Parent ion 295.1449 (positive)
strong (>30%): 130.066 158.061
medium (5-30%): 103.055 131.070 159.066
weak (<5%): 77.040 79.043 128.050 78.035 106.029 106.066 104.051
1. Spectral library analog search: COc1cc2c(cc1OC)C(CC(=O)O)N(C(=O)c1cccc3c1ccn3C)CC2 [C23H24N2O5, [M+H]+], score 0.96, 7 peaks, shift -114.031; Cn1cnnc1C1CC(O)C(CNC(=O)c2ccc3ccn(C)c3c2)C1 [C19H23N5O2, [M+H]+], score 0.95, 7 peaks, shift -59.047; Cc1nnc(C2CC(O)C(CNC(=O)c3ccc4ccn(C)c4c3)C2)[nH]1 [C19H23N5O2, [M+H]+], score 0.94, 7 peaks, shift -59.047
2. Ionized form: [M+H]+
3. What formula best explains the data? C18H18N2O2
4. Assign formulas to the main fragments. 158.061 C10H8NO+, 130.066 C9H8N+, 103.055 C8H7+
5. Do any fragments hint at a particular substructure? 77.040 = phenyl
6. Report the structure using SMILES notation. OCCc1ccc(NCc2ccc(-c3cccnc3)o2)cc1
7. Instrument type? Bruker timsTOF Pro 2
8. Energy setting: 60 eV
9. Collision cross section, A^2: 163.0
